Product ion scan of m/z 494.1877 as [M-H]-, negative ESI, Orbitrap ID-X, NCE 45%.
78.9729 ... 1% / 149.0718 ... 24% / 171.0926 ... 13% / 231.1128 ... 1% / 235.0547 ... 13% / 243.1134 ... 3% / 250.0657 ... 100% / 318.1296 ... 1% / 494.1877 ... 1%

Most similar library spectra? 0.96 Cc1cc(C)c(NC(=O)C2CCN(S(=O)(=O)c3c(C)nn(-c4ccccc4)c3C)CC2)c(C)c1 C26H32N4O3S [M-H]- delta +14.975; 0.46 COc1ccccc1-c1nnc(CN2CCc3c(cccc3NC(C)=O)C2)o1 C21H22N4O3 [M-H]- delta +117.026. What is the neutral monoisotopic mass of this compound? 495.1940. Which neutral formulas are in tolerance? C24H34ClN3O4S (-1.8 ppm), C25H29N5O4S (+1.9 ppm), C15H33ClF2N7O5P (+2.5 ppm), C16H29N7O11 (+5.0 ppm); 138 CHNOPSFCl formulas within 5 ppm. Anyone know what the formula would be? C25H29N5O4S. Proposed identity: 1-[(3,5-DIMETHYL-1-PHENYL-1H-PYRAZOL-4-YL)SULFONYL]-N-(4-ACETAMIDOPHENYL)PIPERIDINE-4-CARBOXAMIDE. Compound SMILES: CC(=O)Nc1ccc(NC(=O)C2CCN(S(=O)(=O)c3c(C)nn(-c4ccccc4)c3C)CC2)cc1.
